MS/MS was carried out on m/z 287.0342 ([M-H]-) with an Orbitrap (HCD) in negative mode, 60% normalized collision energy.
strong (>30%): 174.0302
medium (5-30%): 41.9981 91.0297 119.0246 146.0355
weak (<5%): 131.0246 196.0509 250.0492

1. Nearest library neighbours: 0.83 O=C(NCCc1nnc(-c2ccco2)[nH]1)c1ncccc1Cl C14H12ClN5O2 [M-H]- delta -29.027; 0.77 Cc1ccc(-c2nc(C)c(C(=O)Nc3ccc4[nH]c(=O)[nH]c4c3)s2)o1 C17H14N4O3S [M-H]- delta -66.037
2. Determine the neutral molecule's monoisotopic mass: 288.0414
3. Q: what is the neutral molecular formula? C13H9ClN4O2
4. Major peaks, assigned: 174.0302 C8H4N3O2-, 119.0246 C6H3N2O-, 41.9981 CNO-
5. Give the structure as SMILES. O=c1[nH]c2ccc(NC(=O)c3ccncc3Cl)cc2[nH]1
